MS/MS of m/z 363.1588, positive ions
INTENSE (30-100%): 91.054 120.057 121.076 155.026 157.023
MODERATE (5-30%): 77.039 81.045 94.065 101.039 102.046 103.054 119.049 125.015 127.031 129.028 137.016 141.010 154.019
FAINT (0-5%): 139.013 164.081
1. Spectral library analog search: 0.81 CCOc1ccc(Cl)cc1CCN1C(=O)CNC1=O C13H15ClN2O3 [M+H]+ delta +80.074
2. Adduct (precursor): [M+H]+
3. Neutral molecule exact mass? 362.1510
4. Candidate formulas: C18H23ClN4O2 (+1.6 ppm), C15H26F4O3S (-6.5 ppm), C14H29Cl2FN2O3 (-6.6 ppm), C18H28ClFO2S (+9.0 ppm); 86 CHNOPSFCl formulas within 10 ppm
5. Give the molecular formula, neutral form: C18H23ClN4O2
6. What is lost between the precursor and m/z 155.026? C10H16N4O
7. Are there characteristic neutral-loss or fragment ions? 91.054 = benzyl/tropylium; 77.039 = phenyl
8. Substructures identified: urea, benzene ring, pyrazole, aryl chloride
9. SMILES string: CCOc1ccc(Cl)cc1CCNC(=O)NC1CCc2[nH]ncc2C1
10. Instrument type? Bruker timsTOF Pro 2
11. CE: 60 eV
12. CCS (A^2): 183.9
